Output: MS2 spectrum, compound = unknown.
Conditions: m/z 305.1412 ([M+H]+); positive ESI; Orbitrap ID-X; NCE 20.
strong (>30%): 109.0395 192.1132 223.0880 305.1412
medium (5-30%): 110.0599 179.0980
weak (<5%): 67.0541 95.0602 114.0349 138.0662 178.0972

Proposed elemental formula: C15H17FN4O2
Canonical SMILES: Cn1nccc1C(=O)N1CCC(COc2ccc(F)cn2)C1
